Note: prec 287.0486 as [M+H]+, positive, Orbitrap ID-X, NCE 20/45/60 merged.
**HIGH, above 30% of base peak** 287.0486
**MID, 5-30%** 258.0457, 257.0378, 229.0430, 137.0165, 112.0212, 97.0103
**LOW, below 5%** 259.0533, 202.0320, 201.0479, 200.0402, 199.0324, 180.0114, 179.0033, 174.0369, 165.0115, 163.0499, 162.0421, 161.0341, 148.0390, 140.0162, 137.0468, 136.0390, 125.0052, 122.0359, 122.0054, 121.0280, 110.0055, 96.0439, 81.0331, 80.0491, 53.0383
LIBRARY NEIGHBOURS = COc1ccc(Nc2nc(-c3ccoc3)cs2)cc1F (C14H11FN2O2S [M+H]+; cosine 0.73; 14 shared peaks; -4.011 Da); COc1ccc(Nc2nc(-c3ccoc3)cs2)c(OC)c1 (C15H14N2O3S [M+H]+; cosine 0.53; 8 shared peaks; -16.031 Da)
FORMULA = C14H10N2O3S
PRECURSOR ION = C14H11N2O3S+
FRAGMENTS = 258.0457 C13H10N2O2S+, 257.0378 C13H9N2O2S+, 229.0430 C12H9N2OS+, 137.0165 C6H5N2S+, 136.0390 C7H6NO2+, 80.0491 C5H6N+
SMILES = c1cc(-c2csc(Nc3ccc4c(c3)OCO4)n2)co1
